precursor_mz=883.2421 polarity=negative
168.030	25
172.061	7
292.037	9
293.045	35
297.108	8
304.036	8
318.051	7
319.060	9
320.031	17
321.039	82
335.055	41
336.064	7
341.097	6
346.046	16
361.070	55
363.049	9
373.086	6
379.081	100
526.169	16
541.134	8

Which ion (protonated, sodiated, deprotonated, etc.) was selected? [M-H]-. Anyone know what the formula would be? C41H44N2O20. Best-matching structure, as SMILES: COc1cccc2c1C(=O)c1c(O)c3c(c(O)c1C2=O)CC(O)(C(C)=O)CC3OC1CC(NC(=O)OCc2ccc(OC3OC(CO)C(O)C(O)C3O)c([N+](=O)[O-])c2)C(O)C(C)O1. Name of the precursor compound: Daun02. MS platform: Orbitrap ID-X. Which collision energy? stepped or merged NCE 15/20/60.
